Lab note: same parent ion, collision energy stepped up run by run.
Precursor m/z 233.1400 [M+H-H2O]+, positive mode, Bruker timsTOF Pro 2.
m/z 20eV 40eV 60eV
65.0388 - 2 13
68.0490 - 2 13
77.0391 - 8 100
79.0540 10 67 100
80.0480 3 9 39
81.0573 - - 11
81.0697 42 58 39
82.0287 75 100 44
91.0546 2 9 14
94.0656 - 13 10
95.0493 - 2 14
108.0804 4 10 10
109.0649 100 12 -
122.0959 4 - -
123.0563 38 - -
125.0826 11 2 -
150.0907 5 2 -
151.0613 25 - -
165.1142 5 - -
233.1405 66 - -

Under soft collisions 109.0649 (C7H9O+) leads; under hard collisions 79.0540 (C6H7+) leads.
Give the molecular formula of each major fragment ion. 151.0613 C6H7N4O+; 125.0826 C5H9N4+; 109.0649 C7H9O+; 108.0804 C7H10N+; 95.0493 C6H7O+; 94.0656 C6H8N+; 91.0546 C7H7+; 82.0287 C4H4NO+. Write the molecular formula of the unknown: C12H18N4O2. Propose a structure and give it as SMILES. CC(O)(CC(=O)N1CC(n2ccnn2)C1)C1CC1.
